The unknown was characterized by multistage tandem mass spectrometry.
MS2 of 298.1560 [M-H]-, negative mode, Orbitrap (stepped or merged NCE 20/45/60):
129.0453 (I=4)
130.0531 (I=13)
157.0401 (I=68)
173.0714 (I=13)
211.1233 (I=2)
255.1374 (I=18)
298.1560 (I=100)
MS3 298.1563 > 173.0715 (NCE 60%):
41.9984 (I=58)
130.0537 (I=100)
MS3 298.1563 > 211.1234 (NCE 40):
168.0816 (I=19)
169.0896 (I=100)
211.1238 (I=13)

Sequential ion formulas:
C17H20N3O2- -(C7H11NO)-> C10H9N2O-
C17H20N3O2- -(C3H5NO2)-> C14H15N2-
1. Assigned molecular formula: C17H21N3O2
2. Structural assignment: Cc1ncc(-c2ccc(NC(=O)CCC3CCNC3)cc2)o1
